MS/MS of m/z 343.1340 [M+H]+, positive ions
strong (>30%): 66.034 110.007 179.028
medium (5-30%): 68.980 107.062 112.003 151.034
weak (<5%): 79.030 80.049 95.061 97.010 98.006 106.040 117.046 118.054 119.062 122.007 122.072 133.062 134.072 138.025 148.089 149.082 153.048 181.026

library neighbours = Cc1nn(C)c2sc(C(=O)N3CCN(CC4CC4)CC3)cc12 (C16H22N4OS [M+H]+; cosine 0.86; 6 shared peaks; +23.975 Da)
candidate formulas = C16H18N6OS (+1.3 ppm), C15H22F4O2S (-2.7 ppm), C10H20F2N6O3S (-5.4 ppm), C12H24ClFN4O2S (-7.4 ppm); 73 CHNOPSFCl formulas within 10 ppm
formula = C16H18N6OS
fragments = 179.028 C8H7N2OS+, 151.034 C7H7N2S+, 107.062 C6H7N2+, 79.030 C4H3N2+, 66.034 C4H4N+
groups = amide; piperazine; thiophene; pyrazole; pyrimidine
smiles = n1cccnc1N1CCN(C(=O)c2cc3c(C)nn(C)c3s2)CC1
instrument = Bruker timsTOF Pro 2
collision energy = 60 eV
ccs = 179.9
